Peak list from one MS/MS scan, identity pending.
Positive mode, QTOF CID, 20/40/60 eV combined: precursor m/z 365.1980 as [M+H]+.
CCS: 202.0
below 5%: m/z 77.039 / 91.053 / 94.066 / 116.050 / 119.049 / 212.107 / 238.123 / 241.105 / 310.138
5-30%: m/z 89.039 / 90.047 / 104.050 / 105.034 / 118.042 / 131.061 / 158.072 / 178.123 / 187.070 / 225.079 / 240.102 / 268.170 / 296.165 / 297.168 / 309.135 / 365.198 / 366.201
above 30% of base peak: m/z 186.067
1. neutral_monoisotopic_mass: 364.1899
2. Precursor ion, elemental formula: C21H25N4O2+
3. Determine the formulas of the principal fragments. 309.135 C17H17N4O2+, 296.165 C19H22NO2+, 240.102 C15H14NO2+, 186.067 C10H8N3O+, 105.034 C7H5O+, 104.050 C7H6N+, 90.047 C7H6+, 89.039 C7H5+
4. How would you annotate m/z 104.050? C7H6N+
5. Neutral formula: C21H24N4O2
6. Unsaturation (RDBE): 12
7. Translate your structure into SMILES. COc1ccc(C(C)(C)C)cc1NC(=O)c1ccc(Cn2cncn2)cc1
